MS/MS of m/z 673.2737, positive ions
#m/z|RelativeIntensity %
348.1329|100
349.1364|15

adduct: [2M+Na]+
formula: C18H19N3O3
fragments: 348.1329 C18H19N3NaO3+
instrument: Bruker timsTOF Pro 2
collision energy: 20/40/60 eV combined
ccs: 254.0
